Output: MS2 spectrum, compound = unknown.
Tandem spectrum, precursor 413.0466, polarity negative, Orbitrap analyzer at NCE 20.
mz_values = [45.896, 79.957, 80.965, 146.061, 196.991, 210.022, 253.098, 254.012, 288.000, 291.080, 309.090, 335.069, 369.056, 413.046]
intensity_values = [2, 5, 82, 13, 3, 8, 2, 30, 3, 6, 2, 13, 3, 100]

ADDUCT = [M-H]-
NEUTRAL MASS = 414.0555
PRECURSOR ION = C16H17N2O7S2-
FRAGMENTS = 335.069 C15H15N2O5S-, 254.012 C10H8NO5S-, 210.022 C9H8NO3S-, 146.061 C9H8NO-, 80.965 HO3S-
DIAGNOSTIC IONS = 79.957 = SO3 radical anion
FORMULA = C16H18N2O7S2
RDBE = 9
CLASS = Organic acids and derivatives > Carboxylic acids and derivatives > Amino acids, peptides, and analogues
GROUPS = carboxylic acid, amide, lactam, sulfonic acid, thioether, benzene ring
NAME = Sulbenicillin
SMILES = CC1(C)SC2C(NC(=O)C(c3ccccc3)S(=O)(=O)O)C(=O)N2C1C(=O)O
